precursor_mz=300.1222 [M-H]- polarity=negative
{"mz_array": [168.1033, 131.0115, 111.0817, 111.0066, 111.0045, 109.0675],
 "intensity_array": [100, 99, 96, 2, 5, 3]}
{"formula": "C15H18F3NO2", "fragments": "168.1033 C9H14NO2-, 131.0115 C6H2F3-, 111.0817 C7H11O-", "smiles": "CC1(CNC(=O)c2c(F)cc(F)cc2F)CCCCC1O", "name": "2,4,6-trifluoro-N-[(2-hydroxy-1-methylcyclohexyl)methyl]benzamide", "instrument": "Bruker timsTOF Pro 2", "collision_energy": "20 eV", "ccs": "167.8"}
